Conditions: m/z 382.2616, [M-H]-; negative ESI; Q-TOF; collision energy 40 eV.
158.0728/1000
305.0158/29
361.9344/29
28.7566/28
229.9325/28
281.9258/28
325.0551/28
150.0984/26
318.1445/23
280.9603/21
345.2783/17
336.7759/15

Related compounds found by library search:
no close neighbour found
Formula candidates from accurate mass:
C22H33N5O (+1.0 ppm), C21H38ClN3O (-3.8 ppm), C19H39F2NO2S (+5.0 ppm); 19 CHNOPSFCl formulas within 10 ppm
What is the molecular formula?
C22H33N5O
Elemental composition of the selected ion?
C22H32N5O-
Structure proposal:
CC(C)n1nc(-c2ccccc2)cc1NC(=O)NC1CCN(C(C)(C)C)CC1
